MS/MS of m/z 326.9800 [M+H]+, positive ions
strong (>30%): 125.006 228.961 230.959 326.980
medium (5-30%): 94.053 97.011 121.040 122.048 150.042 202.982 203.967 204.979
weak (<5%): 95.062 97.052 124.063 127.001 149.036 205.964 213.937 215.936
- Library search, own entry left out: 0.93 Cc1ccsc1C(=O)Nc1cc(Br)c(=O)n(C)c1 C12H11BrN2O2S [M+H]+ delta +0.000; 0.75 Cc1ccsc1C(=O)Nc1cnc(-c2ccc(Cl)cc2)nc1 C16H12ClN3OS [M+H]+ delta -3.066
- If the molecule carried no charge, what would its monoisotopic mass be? 325.9725
- Suggest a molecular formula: C12H11BrN2O2S
- Fragment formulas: 228.961 C7H6BrN2O2+, 202.982 C6H8BrN2O+, 150.042 C7H6N2O2+, 125.006 C6H5OS+, 122.048 C6H6N2O+, 121.040 C6H5N2O+, 97.011 C5H5S+, 94.053 C5H6N2+
- Annotated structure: Cc1ccc(C(=O)Nc2cc(Br)c(=O)n(C)c2)s1
- Instrument: Bruker timsTOF Pro 2
- CE: stepped 20/40/60 eV
- Collision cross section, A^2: 163.9
